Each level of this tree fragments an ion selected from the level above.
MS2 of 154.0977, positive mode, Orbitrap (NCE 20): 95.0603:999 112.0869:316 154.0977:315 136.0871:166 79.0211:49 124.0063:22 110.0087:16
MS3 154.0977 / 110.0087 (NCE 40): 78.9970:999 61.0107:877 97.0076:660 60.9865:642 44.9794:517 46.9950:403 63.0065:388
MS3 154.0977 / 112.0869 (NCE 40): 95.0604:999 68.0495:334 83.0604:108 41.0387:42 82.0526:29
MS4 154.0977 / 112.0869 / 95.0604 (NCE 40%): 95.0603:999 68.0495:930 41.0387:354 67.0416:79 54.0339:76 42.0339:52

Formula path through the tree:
C7H12N3O+, minus C2H2O gives C5H10N3+, minus H3N gives C5H7N2+
ADDUCT: [M+H]+
FORMULA: C7H11N3O
NAME: N-Acetylhistamine
SMILES: CC(=O)NCCc1cnc[nH]1
